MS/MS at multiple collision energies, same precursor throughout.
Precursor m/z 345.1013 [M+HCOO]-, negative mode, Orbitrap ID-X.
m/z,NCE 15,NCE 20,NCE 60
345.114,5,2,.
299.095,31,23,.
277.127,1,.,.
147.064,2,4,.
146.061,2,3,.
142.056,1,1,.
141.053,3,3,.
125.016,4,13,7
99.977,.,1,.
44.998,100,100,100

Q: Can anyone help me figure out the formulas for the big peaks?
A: 299.095 C17H16ClN2O-, 125.016 C7H6Cl-
Q: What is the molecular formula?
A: C17H17ClN2O
Q: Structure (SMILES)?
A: O=C(Cc1ccc(Cl)cc1)NCc1cncc(C2CC2)c1
Q: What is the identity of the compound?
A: 2-(4-chlorophenyl)-N-[(5-cyclopropylpyridin-3-yl)methyl]acetamide
